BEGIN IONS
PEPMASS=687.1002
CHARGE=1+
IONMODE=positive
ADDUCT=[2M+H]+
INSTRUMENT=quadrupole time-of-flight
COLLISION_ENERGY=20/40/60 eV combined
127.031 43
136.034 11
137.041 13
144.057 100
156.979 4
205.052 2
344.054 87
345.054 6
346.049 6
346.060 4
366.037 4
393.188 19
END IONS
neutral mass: 343.0461
formula: C13H14FN3O3S2
groups: amide, sulfone, thiophene, pyrazole, aryl fluoride
smiles: Cc1[nH]nc(C(=O)NC2CC(C)S(=O)(=O)c3sccc32)c1F
